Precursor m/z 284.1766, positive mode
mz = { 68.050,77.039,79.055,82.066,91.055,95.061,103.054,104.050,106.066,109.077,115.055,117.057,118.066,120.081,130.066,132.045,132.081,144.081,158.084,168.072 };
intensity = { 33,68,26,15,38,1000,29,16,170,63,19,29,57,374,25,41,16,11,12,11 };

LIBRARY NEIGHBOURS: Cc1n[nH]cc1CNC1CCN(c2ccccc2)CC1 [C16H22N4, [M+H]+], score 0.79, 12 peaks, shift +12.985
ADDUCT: [M+H]+
NEUTRAL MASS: 283.1685
FORMULA: C17H21N3O
FRAGMENTS: 120.081 C8H10N+; 109.077 C6H9N2+; 106.066 C7H8N+; 95.061 C5H7N2+; 77.039 C6H5+
SMILES: n1cc(CCC(=O)N2c3ccccc3CCC2C)cn1C
INSTRUMENT: Bruker timsTOF Pro 2
COLLISION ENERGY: 60 eV
CCS: 176.0
